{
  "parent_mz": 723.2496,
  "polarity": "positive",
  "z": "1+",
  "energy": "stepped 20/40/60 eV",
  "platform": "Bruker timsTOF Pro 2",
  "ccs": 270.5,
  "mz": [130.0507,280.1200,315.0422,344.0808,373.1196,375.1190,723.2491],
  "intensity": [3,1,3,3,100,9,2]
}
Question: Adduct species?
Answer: [2M+Na]+
Question: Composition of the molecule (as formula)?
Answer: C17H22N2O4S
Question: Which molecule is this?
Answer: 2,5-diethoxy-4-methyl-N-(3-methylpyridin-2-yl)benzene-1-sulfonamide
Question: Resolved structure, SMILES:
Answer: C(C)Oc1cc(C)c(OCC)cc1S(=O)(=O)Nc1ncccc1C
